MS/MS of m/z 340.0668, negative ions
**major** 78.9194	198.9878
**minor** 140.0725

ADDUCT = [M-H]-
FORMULA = C14H20BrN3O2
GROUPS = alcohol; urea; pyridine; aryl bromide
SMILES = Cc1ncc(NC(=O)NC2CCCCC2O)c(C)c1Br
INSTRUMENT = Bruker timsTOF Pro 2
COLLISION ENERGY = 40 eV
CCS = 175.2
